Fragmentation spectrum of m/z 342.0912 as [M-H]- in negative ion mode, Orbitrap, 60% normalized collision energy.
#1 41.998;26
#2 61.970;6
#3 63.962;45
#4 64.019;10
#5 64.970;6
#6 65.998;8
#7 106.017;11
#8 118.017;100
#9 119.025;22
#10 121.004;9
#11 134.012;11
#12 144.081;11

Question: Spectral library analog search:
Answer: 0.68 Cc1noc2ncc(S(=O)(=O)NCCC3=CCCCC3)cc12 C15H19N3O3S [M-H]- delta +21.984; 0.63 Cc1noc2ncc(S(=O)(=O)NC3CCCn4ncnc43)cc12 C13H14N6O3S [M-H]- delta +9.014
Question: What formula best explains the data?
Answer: C17H17N3O3S
Question: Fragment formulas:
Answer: 144.081 C10H10N-, 119.025 C6H3N2O-, 118.017 C6H2N2O-, 64.970 HO2S-, 63.962 O2S-, 61.970 NOS-
Question: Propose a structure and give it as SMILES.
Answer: Cc1ccc2c(c1)CCC2NS(=O)(=O)c1cnc2onc(C)c2c1
